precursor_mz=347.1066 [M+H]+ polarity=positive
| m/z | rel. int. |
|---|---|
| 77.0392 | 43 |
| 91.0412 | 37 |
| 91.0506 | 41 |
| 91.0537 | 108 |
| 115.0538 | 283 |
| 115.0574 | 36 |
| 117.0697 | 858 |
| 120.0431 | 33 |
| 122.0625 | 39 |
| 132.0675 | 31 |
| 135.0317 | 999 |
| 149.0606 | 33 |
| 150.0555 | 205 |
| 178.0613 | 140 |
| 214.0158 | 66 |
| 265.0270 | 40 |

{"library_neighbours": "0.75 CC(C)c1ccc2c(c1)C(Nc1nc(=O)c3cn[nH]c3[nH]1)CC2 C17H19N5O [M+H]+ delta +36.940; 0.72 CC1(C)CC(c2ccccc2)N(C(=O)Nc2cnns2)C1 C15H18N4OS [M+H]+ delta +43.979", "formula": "C17H18N2O4S", "rdbe": "10", "groups": "methoxy; sulfonamide; carbamate; benzene ring", "smiles": "COC(=O)Nc1ccc(S(=O)(=O)NCC2Cc3ccccc32)cc1", "instrument": "Bruker timsTOF Pro 2", "collision_energy": "40 eV", "ccs": "181.2"}
